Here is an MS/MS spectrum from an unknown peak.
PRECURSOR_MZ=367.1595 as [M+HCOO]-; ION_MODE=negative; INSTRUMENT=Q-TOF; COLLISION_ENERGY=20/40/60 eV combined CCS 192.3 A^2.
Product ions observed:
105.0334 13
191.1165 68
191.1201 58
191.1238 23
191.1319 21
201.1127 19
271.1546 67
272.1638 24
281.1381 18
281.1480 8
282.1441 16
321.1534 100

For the [M+HCOO]- case the neutral comes to 367.1595 - 44.9982 = 322.1613 Da.
Formula: C16H20F2N4O, +2.4 ppm, RDBE 8 (one of 28 candidates at 10 ppm).
Top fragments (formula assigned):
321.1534 C16H19F2N4O-, loss of formic acid from the adduct (CH2O2)
272.1638 C15H20N4O-, loss of C2HF2O2
271.1546 C15H19N4O-, loss of C2H2F2O2
105.0334 C7H5O-, loss of C10H16F2N4O2
Taken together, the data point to N-tert-butyl-4-({[1-(difluoromethyl)-1H-imidazol-2-yl]methyl}amino)benzamide (C16H20F2N4O; CC(C)(C)NC(=O)c1ccc(NCc2nccn2C(F)F)cc1).
